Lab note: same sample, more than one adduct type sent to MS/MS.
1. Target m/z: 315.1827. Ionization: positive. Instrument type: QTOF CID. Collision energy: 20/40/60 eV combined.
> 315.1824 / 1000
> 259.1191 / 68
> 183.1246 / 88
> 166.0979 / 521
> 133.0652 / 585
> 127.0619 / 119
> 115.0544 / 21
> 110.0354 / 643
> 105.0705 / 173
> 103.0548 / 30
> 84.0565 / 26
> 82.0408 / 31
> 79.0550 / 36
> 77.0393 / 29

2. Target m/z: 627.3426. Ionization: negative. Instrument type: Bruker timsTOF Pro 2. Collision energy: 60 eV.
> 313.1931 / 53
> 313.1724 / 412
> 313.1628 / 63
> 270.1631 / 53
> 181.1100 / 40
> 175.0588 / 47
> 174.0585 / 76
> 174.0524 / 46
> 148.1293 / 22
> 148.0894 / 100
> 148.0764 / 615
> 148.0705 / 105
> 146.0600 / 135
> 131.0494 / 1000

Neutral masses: 314.1754 from 315.1827 as [M+H]+, 314.1749 from 627.3426 as [2M-H]-.
{"formula": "C17H22N4O2", "fragments": "from the [2M-H]- precursor, 181.1100 C8H13N4O-, 148.0894 C8H10N3-, 148.0764 C9H10NO-, 146.0600 C9H8NO-, 131.0494 C9H7O-", "smiles": "CC(C)Cn1cc(NC(=O)NC2CCc3c(O)cccc32)cn1"}
